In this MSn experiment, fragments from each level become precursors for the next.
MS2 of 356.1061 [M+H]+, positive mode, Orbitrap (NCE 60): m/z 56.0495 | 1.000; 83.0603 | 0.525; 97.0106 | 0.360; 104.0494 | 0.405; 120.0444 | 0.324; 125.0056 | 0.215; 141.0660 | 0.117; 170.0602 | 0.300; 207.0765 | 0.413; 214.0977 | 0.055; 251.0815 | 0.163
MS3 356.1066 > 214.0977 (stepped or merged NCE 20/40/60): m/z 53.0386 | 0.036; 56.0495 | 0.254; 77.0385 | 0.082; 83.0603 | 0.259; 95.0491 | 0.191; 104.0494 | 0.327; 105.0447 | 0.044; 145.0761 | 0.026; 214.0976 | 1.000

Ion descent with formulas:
C18H18N3O3S+ -(C6H6O2S)-> C12H12N3O+
{"formula": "C18H17N3O3S", "smiles": "Cc1c(N2C(=O)CSC2c2ccco2)c(=O)n(-c2ccccc2)n1C"}
